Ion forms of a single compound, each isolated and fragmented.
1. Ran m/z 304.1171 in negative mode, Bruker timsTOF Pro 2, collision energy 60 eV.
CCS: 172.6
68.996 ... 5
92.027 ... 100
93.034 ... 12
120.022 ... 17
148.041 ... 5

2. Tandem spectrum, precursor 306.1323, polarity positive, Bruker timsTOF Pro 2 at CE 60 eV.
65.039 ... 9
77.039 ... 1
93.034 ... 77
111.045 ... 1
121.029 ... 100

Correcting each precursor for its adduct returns 305.1244 from 304.1171 as [M-H]-; 305.1250 from 306.1323 as [M+H]+.
FORMULA: C14H18F3NO3
FRAGMENTS: from the [M+H]+ precursor, 121.029 C7H5O2+, 93.034 C6H5O+
SMILES: CC(C)(C)Oc1ccc(C(=O)NCC(O)C(F)(F)F)cc1
NAME: 4-(tert-butoxy)-N-(3,3,3-trifluoro-2-hydroxypropyl)benzamide
